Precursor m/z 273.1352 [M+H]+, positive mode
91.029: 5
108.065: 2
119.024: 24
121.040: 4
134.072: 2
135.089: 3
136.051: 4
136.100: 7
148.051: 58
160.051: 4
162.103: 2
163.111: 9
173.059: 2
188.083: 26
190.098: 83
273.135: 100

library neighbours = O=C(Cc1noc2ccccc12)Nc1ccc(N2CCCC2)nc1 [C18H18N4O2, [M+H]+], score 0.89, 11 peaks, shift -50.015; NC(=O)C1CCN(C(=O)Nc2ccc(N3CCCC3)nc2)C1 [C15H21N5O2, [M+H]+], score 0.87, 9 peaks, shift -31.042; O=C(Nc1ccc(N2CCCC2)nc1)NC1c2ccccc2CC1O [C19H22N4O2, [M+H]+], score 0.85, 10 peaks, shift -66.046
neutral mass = 272.1273
candidate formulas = C14H16N4O2 (+2.2 ppm), C10H21FO7 (+2.9 ppm), C8H18F2N4O4 (-6.2 ppm), C6H21ClN8S (-7.0 ppm); 19 CHNOPSFCl formulas within 10 ppm
formula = C14H16N4O2
name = 5-methyl-N-[6-(pyrrolidin-1-yl)pyridin-3-yl]-1,2-oxazole-3-carboxamide
smiles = Cc1cc(C(=O)Nc2ccc(N3CCCC3)nc2)no1
instrument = Bruker timsTOF Pro 2
collision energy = 20/40/60 eV combined
ccs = 165.7
